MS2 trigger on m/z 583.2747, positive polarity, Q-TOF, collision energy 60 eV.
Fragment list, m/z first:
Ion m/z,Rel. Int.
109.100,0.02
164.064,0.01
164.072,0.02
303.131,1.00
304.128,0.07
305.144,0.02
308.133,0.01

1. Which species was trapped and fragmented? [2M+Na]+
2. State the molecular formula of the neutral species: C14H20N2O4
3. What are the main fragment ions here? 303.131 C14H20N2NaO4+
4. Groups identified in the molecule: amide; methoxy
5. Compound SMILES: C1CC(C)C(C(=O)N2CC(c3cc(COC)on3)C2)O1
6. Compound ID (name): rac-5-(methoxymethyl)-3-{1-[(2R,3S)-3-methyloxolane-2-carbonyl]azetidin-3-yl}-1,2-oxazole
